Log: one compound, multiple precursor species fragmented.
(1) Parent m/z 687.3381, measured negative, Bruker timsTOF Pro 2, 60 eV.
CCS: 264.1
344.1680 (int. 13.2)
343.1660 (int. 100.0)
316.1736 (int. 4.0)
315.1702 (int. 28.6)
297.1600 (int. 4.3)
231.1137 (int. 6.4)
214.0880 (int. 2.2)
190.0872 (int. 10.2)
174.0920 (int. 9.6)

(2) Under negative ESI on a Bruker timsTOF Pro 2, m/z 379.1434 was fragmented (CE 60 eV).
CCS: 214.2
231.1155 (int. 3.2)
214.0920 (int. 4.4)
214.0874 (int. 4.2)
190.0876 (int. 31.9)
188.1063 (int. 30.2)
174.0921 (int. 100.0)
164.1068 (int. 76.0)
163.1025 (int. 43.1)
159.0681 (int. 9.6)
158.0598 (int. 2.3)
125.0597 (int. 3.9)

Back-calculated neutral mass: 344.1727 from 687.3381 as [2M-H]-; 344.1740 from 379.1434 as [M+Cl]-.
formula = C19H24N2O4
fragments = from the [M+Cl]- precursor, 190.0876 C11H12NO2-; 174.0921 C11H12NO-; 164.1068 C10H14NO-
smiles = CC(C)(C)c1cccc(NC(=O)c2coc(C3CCOCC3)n2)c1O
name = N-(3-tert-butyl-2-hydroxyphenyl)-2-(oxan-4-yl)-1,3-oxazole-4-carboxamide
